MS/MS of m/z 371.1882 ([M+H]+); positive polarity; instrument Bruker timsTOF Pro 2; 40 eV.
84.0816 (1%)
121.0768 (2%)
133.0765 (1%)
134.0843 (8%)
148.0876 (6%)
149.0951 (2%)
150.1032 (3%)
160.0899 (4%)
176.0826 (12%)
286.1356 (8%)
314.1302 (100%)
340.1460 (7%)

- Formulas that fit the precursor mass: C12H25ClF2N8O (+0.4 ppm), C20H23FN4O2 (+1.1 ppm), C13H20F2N10O (+5.3 ppm); 65 CHNOPSFCl formulas within 10 ppm
- Elemental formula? C20H23FN4O2
- Fragment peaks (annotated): 314.1302 C17H17FN3O2+; 286.1356 C16H17FN3O+; 134.0843 C8H10N2+
- Proposed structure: N1(c2cc(CNC(=O)C3Cc4cc(F)ccc4O3)ccn2)CCN(C)CC1
